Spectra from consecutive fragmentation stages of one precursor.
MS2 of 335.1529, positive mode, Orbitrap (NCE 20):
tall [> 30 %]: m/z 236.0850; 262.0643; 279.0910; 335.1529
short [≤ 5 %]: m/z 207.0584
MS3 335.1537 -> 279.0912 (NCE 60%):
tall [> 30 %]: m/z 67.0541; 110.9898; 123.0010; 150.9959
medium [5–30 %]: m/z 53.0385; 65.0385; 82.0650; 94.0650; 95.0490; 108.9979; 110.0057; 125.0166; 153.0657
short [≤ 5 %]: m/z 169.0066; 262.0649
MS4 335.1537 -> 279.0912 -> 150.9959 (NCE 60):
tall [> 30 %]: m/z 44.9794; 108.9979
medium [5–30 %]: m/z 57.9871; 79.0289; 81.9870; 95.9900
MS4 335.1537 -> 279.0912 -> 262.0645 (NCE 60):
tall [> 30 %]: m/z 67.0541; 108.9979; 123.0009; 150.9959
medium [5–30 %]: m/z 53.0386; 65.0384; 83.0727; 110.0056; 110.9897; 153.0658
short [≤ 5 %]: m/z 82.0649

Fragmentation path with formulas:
C16H23N4O2S+ -(C4H8)-> C12H15N4O2S+ -(C6H12N2O)-> C6H3N2OS+
C16H23N4O2S+ -(C4H8)-> C12H15N4O2S+ -(H3N)-> C12H12N3O2S+
Q: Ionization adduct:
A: [M+H]+
Q: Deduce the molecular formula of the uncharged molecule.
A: C16H22N4O2S
Q: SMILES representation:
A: c1(-c2ccsc2)nnc(C2CCCN(C(=O)NC(C)(C)C)C2)o1
